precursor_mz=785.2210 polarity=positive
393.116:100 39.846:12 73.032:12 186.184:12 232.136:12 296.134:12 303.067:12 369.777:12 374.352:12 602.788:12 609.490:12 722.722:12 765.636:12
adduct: [2M+H]+
neutral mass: 392.1074
formula: C18H21ClN4O2S
rdbe: 10
groups: urea, benzene ring, pyrazole, aryl chloride
smiles: Cc1cc(NC(=O)N2CCC3CCC(C2)S3=O)nn1-c1cccc(Cl)c1
instrument: Bruker timsTOF Pro 2
collision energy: 20 eV
ccs: 243.7
